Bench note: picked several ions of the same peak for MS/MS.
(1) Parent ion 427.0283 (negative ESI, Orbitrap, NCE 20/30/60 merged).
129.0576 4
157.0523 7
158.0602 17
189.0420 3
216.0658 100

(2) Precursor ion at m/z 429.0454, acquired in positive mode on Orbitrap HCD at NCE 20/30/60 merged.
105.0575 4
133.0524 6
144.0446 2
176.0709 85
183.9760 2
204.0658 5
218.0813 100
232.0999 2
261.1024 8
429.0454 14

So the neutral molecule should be 428.0356 from 427.0283 as [M-H]-; 428.0381 from 429.0454 as [M+H]+.
Formula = C20H17BrN2O4
Fragments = from the [M-H]- precursor, 216.0658 C12H10NO3-, 158.0602 C10H8NO-, 157.0523 C10H7NO-, 129.0576 C9H7N-
Smiles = N(C(=O)COc1cc(C(=O)OC)nc2ccc(C)cc12)c1ccc(Br)cc1
